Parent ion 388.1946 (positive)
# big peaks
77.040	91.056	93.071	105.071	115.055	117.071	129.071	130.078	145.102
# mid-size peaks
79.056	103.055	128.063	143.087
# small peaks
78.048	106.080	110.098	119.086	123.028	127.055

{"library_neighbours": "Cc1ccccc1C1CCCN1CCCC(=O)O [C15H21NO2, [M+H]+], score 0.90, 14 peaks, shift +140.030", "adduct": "[M+H]+", "neutral_mass": "387.1868", "formula": "C22H29NO3S", "diagnostic_ions": "91.056 = benzyl/tropylium, 77.040 = phenyl", "smiles": "Cc1ccccc1C1CC(N(C(=O)C2CC23CCS(=O)(=O)CC3)C2CC2)C1", "name": "N-cyclopropyl-N-[3-(2-methylphenyl)cyclobutyl]-6,6-dioxo-6lambda6-thiaspiro[2.5]octane-1-carboxamide", "instrument": "Bruker timsTOF Pro 2", "collision_energy": "60 eV", "ccs": "196.9"}
